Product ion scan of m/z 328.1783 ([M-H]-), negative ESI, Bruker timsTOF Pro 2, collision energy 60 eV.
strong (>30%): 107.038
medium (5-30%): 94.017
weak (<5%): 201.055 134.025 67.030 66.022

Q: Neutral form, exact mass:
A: 329.1852
Q: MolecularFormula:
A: C17H23N5O2
Q: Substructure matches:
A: amide, tertiary amine, benzene ring, piperazine, imidazole
Q: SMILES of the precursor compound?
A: c1ncc(C(=O)Nc2ccc(OCCN3CCN(C)CC3)cc2)[nH]1
Q: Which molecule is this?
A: N-{4-[2-(4-methylpiperazin-1-yl)ethoxy]phenyl}-1H-imidazole-5-carboxamide
